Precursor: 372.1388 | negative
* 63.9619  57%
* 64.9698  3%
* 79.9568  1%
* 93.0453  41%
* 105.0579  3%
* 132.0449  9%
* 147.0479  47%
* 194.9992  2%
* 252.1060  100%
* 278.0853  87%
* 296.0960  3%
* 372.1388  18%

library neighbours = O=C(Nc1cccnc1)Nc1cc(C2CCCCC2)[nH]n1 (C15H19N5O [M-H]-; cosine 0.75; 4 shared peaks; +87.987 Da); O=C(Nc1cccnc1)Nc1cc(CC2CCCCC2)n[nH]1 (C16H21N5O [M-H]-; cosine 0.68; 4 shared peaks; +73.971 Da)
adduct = [M-H]-
formula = C19H23N3O3S
fragments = 278.0853 C14H16NO3S-; 252.1060 C13H18NO2S-; 147.0479 C6H11O2S-; 132.0449 C8H6NO-; 93.0453 C5H5N2-; 64.9698 HO2S-; 63.9619 O2S-
groups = sulfone; urea; benzene ring; pyridine
smiles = O=C(Nc1cccnc1)Nc1cccc(CS(=O)(=O)C2CCCCC2)c1
instrument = Orbitrap ID-X
collision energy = NCE 15/20/60 merged
